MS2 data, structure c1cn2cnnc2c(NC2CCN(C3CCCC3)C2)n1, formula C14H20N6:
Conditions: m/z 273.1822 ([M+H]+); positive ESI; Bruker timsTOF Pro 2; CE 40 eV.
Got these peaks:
peak_mz | INTENSITY | Ion
70.065 | 78 | C4H8N+
135.067 | 24 | 
136.062 | 100 | C5H6N5+
160.062 | 43 | C7H6N5+
176.094 | 43 | C8H10N5+
177.090 | 17 | C7H9N6+
188.093 | 61 | C9H10N5+
205.120 | 63 | C9H13N6+
